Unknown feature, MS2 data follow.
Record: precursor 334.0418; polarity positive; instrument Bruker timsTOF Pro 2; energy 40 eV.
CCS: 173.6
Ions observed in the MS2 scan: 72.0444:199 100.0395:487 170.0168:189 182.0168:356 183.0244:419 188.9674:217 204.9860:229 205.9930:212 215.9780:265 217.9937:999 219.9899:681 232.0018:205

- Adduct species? [M+H]+
- Deduce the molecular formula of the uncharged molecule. C14H14Cl2FNO3
- Assigned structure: O=C1OCCC1N1CCOC(c2cc(F)c(Cl)cc2Cl)C1
